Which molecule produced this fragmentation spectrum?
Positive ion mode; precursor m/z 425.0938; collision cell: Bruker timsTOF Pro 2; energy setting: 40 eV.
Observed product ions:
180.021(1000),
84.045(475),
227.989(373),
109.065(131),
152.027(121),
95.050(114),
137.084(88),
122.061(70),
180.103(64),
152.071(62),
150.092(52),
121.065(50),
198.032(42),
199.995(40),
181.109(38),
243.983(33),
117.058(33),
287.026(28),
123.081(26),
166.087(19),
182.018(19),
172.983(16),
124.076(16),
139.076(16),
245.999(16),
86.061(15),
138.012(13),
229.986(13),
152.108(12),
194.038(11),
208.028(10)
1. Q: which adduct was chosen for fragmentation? [M+H]+
2. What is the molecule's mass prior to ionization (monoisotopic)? 424.0860
3. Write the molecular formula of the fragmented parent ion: C19H22ClN2O5S+
4. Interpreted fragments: 227.989 C9H7ClNO2S+, 180.021 C9H7ClNO+, 152.027 C8H7ClN+, 109.065 C7H9O+, 84.045 C4H6NO+
5. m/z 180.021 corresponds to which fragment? C9H7ClNO+
6. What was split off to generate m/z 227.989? C10H15NO3
7. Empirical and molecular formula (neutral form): C19H21ClN2O5S
8. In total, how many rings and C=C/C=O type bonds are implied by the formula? 10
9. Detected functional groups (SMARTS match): lactam, sulfonamide, benzene ring, morpholine, furan, aryl chloride
10. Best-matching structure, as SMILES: c1cc(CC)oc1C1COCCN1S(=O)(=O)c1cc2c(cc1Cl)CCC(=O)N2
11. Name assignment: 6-chloro-7-{[3-(5-ethylfuran-2-yl)morpholin-4-yl]sulfonyl}-1,2,3,4-tetrahydroquinolin-2-one
